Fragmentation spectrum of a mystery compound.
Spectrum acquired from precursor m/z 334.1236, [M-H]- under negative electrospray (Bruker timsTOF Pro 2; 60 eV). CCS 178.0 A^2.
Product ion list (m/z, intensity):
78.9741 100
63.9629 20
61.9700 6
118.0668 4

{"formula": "C16H21N3O3S", "smiles": "CC(C)n1cccc1C(=O)NCc1ccc(CS(N)(=O)=O)cc1"}
